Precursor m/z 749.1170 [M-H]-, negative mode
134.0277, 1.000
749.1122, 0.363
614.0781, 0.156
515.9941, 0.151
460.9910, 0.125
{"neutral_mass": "750.1228", "formula": "C33H31Cl2F3N6O3S2", "fragments": "134.0277 C4H8NO2S-", "rdbe": "19", "name": "CB1-IN-1", "smiles": "O=C(NN1CCCCC1)c1nn(-c2ccc(Cl)cc2Cl)c(-c2ccc(C#Cc3ccc(C(F)(F)F)cc3)s2)c1CNS(=O)(=O)N1CCCC1", "instrument": "Orbitrap ID-X", "collision_energy": "NCE 20%"}
